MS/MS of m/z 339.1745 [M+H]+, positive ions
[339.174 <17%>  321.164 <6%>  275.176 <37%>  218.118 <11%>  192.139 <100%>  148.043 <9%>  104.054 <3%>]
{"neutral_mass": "338.1664", "formula": "C17H26N2O3S", "fragments": "321.164 C17H25N2O2S+; 275.176 C16H23N2O2+; 218.118 C13H16NO2+; 192.139 C12H18NO+; 148.043 C5H10NO2S+", "rdbe": "6", "smiles": "C(C)c1ccc(C2CN(C(=O)NC(C)CS(C)=O)CCO2)cc1", "instrument": "Bruker timsTOF Pro 2", "collision_energy": "20 eV", "ccs": "184.2"}
